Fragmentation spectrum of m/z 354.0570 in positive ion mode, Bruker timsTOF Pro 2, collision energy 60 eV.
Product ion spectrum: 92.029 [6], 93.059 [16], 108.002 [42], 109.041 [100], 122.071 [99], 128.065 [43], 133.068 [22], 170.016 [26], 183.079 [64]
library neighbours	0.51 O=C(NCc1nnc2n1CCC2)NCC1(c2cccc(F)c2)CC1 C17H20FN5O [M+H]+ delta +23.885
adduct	[M+H]+
candidate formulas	C11H13F2N3O6S (+1.2 ppm), C16H16ClNO4S (+2.5 ppm), C10H11N9O2S2 (+5.7 ppm), C9H12F5N3O4S (+8.1 ppm), C9H8ClF4N9 (-8.5 ppm); 121 CHNOPSFCl formulas within 10 ppm
formula	C16H16ClNO4S
fragments	108.002 C6H4S+
rdbe	9
groups	ester, amide, methoxy, benzene ring, thiophene, aryl chloride
smiles	COC(=O)C(NC(=O)Cc1ccsc1)c1ccc(OC)c(Cl)c1
name	methyl 2-(3-chloro-4-methoxyphenyl)-2-[2-(thiophen-3-yl)acetamido]acetate
